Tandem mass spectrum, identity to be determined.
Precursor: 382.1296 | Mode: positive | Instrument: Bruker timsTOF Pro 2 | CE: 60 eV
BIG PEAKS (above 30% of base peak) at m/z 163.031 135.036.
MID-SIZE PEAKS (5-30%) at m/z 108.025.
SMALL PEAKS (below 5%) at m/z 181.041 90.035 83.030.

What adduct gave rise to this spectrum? [M+H]+. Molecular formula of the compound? C17H15F4N5O. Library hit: 1-{3-fluoroimidazo[1,2-a]pyridine-2-carbonyl}-4-[3-(trifluoromethyl)-1H-pyrazol-1-yl]piperidine. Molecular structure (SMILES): O=C(c1nc2ccccn2c1F)N1CCC(n2ccc(C(F)(F)F)n2)CC1.
